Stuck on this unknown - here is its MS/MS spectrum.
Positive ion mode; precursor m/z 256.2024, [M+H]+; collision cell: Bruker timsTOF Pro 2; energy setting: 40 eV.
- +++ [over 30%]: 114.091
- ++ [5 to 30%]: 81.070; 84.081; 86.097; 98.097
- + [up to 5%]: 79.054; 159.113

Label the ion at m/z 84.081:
C5H10N+
Name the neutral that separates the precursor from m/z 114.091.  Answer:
C7H14N2O
Best-fit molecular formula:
C13H25N3O2
What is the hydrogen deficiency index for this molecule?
3
Identify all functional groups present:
amide; primary amine; tertiary amine; morpholine
Q: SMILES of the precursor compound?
CCN1CCOC(C(=O)NC2CCCCC2N)C1
